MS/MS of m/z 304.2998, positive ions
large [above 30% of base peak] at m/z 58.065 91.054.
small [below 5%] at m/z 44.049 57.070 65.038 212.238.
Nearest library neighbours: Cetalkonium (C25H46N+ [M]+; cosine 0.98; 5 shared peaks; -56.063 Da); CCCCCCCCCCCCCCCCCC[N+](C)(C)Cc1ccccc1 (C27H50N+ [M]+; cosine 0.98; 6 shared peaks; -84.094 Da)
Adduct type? [M]+
Molecular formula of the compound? C21H38N+
For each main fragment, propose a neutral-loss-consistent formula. 212.238 C14H30N+, 91.054 C7H7+, 58.065 C3H8N+
Neutral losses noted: C7H8 (toluene) to 212.238
Compound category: Benzenoids > Benzene and substituted derivatives > Phenylmethylamines
SMILES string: CCCCCCCCCCCC[N+](C)(C)Cc1ccccc1
State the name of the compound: Benzododecinium
MS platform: Orbitrap ID-X
Collision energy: 60% (normalized)
